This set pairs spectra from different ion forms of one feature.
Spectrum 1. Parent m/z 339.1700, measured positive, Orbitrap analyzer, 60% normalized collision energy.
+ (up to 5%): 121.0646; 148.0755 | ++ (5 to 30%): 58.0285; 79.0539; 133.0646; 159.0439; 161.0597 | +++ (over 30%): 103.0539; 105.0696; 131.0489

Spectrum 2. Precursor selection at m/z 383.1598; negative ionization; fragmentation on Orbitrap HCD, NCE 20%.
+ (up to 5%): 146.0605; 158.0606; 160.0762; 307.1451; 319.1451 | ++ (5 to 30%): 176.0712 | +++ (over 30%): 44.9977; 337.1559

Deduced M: 338.1627 from 339.1700 as [M+H]+; 338.1616 from 383.1598 as [M+HCOO]-.
Formula	C20H22N2O3
Fragments	from the [M+H]+ precursor, 161.0597 C10H9O2+, 159.0439 C10H7O2+, 131.0489 C9H7O+, 105.0696 C8H9+, 103.0539 C8H7+
Smiles	CNC(=O)c1cccc(CCNC(=O)c2cccc3c2CCOC3)c1
